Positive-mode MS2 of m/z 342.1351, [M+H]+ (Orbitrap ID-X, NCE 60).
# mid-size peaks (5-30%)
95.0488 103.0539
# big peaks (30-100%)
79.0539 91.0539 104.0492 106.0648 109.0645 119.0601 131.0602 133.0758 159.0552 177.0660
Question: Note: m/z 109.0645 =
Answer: C7H9O+
Question: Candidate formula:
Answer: C17H16FN5O2
Question: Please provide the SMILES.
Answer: Cc1ccc(-n2nnc(C(=O)NCCOc3ccc(F)cc3)n2)cc1
